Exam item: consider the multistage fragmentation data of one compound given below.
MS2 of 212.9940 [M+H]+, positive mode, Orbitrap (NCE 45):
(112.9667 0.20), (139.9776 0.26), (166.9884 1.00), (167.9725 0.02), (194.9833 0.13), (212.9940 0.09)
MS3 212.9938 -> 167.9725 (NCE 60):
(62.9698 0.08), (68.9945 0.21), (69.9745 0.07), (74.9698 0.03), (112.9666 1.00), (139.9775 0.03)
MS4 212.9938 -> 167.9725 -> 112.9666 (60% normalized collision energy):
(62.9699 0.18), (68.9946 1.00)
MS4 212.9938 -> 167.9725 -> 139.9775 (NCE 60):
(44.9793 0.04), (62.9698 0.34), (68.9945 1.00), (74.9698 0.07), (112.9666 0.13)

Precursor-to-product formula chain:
C5H4F3N2O2S+ -(CH3NO)-> C4HF3NOS+ -(C2HNO)-> C2F3S+
C5H4F3N2O2S+ -(CH3NO)-> C4HF3NOS+ -(CO)-> C3HF3NS+
Which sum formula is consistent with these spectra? C5H3F3N2O2S. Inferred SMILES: Nc1nc(C(=O)O)c(C(F)(F)F)s1.
